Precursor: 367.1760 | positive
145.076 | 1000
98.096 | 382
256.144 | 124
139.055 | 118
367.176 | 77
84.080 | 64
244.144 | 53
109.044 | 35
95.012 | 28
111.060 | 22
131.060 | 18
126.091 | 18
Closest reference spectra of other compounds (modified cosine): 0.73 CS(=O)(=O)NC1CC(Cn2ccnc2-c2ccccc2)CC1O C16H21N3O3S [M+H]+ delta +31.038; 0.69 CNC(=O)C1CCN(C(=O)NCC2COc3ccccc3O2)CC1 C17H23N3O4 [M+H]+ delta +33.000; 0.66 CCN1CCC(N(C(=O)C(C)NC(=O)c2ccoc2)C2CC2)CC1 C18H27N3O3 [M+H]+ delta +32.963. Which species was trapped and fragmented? [M+H]+. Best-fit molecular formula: C20H22N4O3. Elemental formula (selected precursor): C20H23N4O3+. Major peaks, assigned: 256.144 C15H18N3O+, 244.144 C14H18N3O+, 145.076 C9H9N2+, 98.096 C6H12N+, 84.080 C5H10N+. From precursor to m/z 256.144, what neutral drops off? C5H5NO2. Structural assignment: O=C(NCc1nc2ccccc2n1CC(=O)N1CCCCC1)c1ccco1. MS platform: Orbitrap ID-X. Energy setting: 45% (normalized).
